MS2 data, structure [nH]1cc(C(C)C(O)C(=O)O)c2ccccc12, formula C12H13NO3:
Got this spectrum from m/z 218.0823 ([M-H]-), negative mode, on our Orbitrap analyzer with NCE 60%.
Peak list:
44.998[4%]
72.993[17%]
116.050[100%]
128.050[4%]
130.066[4%]
142.066[29%]
144.082[2%]
156.082[2%]
157.053[36%]
172.077[4%]
